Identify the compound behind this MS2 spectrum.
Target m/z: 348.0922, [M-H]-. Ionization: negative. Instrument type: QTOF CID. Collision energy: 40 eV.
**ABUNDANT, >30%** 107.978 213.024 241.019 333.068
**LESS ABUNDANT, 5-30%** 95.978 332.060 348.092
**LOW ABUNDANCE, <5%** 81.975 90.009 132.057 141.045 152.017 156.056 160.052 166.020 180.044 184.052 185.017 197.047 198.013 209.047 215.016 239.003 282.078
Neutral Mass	349.0997
Precursor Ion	C18H14N5OS-
Fragments	333.068 C17H11N5OS-; 332.060 C17H10N5OS-; 282.078 C17H8N5-; 241.019 C11H5N4OS-; 213.024 C10H5N4S-
Neutral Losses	CH3 (a methyl radical) to 333.068
Formula	C18H15N5OS
Rdbe	14
Groups	amide, nitrile, thioether, benzene ring, pyridine, pyrazole
Smiles	CSc1nn(-c2ccccc2)c(NC(=O)c2ccnc(C)c2)c1C#N
